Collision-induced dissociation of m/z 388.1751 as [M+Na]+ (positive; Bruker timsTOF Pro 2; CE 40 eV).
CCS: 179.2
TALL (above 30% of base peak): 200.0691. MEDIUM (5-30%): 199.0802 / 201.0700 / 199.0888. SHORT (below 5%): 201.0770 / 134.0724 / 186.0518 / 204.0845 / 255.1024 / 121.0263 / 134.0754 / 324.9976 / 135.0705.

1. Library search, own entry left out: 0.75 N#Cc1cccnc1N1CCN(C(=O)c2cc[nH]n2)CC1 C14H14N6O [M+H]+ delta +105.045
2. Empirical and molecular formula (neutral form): C20H23N5O2
3. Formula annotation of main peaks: 201.0770 C10H9N4O+; 200.0691 C10H11NNaO2+; 186.0518 C9H9NNaO2+
4. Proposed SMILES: COc1ccc(CCNC(=O)Cn2nnc(Cc3ccc(C)cc3)n2)cc1
